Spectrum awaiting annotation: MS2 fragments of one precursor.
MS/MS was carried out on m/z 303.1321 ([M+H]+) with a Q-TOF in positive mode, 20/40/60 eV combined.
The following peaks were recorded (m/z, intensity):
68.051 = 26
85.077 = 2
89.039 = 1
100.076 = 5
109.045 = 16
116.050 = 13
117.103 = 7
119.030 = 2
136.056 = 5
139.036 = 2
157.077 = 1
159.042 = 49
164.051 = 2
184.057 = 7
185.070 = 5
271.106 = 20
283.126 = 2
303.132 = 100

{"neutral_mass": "302.1242", "precursor_ion": "C14H18F3N2O2+", "fragments": "271.106 C13H14F3N2O+; 159.042 C8H6F3+; 117.103 C5H13N2O+; 109.045 C7H6F+; 68.051 C4H6N+", "neutral_losses": "CH4O (methanol) to 271.106", "formula": "C14H17F3N2O2", "rdbe": "6", "groups": "amide; methoxy; secondary amine; benzene ring; pyrrolidine; trifluoromethyl", "smiles": "COC1CNCC1NC(=O)Cc1ccccc1C(F)(F)F"}
